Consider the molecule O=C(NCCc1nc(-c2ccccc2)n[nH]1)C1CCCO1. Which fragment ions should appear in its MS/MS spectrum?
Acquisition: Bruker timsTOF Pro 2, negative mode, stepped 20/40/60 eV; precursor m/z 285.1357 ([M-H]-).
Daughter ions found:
115.043:130 157.064:32 158.073:696[C9H8N3-] 170.072:49[C10H8N3-] 187.099:248[C10H11N4-] 285.136:999[C15H17N4O2-]
Ion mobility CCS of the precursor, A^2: 169.1
